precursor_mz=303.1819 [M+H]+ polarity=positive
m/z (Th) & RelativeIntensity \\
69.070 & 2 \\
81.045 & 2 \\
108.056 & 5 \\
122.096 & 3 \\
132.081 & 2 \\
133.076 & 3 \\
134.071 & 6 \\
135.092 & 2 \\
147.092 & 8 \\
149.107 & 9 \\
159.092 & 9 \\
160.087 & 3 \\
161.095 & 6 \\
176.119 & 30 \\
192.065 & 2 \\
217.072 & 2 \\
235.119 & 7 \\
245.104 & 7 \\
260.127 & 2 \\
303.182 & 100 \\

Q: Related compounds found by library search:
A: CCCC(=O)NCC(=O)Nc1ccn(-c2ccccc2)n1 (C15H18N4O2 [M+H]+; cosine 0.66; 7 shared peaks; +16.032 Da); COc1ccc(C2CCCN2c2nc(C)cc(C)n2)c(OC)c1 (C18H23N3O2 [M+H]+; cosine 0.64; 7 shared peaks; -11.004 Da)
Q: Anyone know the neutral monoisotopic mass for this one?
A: 302.1743
Q: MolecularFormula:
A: C16H22N4O2
Q: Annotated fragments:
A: 176.119 C10H14N3+, 159.092 C10H11N2+, 147.092 C9H11N2+
Q: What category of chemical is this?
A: Carboxylic acids and derivatives / Amino acids, peptides, and analogues
Q: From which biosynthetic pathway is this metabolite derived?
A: Alkaloids / Histidine alkaloids / Imidazole alkaloids
Q: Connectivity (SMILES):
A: C=CC(C)(C)c1[nH]cnc1C=C1NC(=O)C(C(C)C)NC1=O
Q: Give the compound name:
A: Aurantiamine
Q: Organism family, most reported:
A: Trichocomaceae
Q: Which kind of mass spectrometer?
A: Orbitrap ID-X
Q: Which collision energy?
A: stepped or merged NCE 20/45/60
